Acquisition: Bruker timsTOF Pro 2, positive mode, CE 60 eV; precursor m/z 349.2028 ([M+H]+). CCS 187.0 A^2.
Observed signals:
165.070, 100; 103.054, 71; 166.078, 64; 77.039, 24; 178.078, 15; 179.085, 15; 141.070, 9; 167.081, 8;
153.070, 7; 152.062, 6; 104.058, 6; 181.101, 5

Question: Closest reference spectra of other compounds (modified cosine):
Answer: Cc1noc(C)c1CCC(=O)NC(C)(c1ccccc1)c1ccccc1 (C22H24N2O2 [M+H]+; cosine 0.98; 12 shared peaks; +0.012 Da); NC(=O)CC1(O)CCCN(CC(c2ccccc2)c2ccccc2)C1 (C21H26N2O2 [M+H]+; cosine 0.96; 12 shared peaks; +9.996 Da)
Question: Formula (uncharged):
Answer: C21H24N4O
Question: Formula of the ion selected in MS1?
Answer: C21H25N4O+
Question: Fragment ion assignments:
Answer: 181.101 C14H13+, 179.085 C14H11+, 178.078 C14H10+, 166.078 C13H10+, 165.070 C13H9+, 103.054 C8H7+, 77.039 C6H5+
Question: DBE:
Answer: 12
Question: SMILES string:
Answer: COC1CN(CC(c2ccccc2)c2ccccc2)CC1c1c[nH]nn1
